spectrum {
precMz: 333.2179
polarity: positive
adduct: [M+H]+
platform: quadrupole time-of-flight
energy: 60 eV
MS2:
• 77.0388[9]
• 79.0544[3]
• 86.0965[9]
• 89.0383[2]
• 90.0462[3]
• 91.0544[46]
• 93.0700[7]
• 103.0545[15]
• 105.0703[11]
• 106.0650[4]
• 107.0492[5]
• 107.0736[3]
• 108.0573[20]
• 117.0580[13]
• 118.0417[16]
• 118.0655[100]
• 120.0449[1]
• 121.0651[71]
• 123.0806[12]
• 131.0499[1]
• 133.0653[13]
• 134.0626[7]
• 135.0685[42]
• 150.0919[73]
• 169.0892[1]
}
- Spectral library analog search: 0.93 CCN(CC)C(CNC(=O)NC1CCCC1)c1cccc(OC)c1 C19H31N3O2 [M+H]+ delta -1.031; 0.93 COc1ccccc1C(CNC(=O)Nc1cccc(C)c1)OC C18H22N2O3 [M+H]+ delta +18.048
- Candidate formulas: C19H28N2O3 (+1.9 ppm), C14H28F4N2O2 (+5.8 ppm), C16H32N2O3S (-8.2 ppm), C16H29F5O (-9.7 ppm); 19 CHNOPSFCl formulas within 10 ppm
- Composition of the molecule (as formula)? C19H28N2O3
- Which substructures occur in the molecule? amide; alcohol; methoxy; tertiary amine; benzene ring; piperidine
- Structure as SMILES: COc1ccccc1C(CNC(=O)C1(O)CCC1)N1CCCCC1
